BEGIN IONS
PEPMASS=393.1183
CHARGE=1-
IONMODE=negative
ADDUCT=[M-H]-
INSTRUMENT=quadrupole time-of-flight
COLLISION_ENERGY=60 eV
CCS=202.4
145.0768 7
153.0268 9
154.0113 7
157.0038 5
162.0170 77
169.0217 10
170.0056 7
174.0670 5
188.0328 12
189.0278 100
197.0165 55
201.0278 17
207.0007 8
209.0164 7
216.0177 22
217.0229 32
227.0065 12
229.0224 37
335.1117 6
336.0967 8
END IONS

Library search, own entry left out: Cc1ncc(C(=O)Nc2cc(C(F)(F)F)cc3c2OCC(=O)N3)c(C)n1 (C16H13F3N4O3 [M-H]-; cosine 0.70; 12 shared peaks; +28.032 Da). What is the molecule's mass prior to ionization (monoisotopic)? 394.1253. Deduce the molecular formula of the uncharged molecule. C18H17F3N4O3. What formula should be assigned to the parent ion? C18H16F3N4O3-. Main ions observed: 227.0065 C9H2F3N2O2-; 217.0229 C8H4F3N2O2-; 201.0278 C8H4F3N2O-; 197.0165 C8H3F2N2O2-; 189.0278 C7H4F3N2O-; 188.0328 C8H5F3NO-; 169.0217 C7H3F2N2O-; 153.0268 C7H3F2N2-. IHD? 11. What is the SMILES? c1c(C(F)(F)F)cc(NC(=O)c2cnc(C)nc2C(C)C)c2c1NC(=O)CO2.
